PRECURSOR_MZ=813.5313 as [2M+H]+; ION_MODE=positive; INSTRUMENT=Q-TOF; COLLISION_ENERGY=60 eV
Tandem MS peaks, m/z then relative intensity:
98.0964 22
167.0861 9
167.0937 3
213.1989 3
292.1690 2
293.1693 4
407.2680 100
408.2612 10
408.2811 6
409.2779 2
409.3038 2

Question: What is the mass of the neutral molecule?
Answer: 406.2620
Question: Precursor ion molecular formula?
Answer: C52H69N4O4+
Question: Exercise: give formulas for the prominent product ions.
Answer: 407.2680 C26H35N2O2+, 167.0861 C13H11+, 98.0964 C6H12N+
Question: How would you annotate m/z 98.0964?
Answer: C6H12N+
Question: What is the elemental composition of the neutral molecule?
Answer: C26H34N2O2
Question: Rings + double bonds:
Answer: 11
Question: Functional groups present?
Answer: amide, tertiary amine, benzene ring, piperidine, morpholine
Question: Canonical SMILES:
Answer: CC1CN(CC2CCN(C(=O)C(c3ccccc3)c3ccccc3)CC2)CC(C)O1
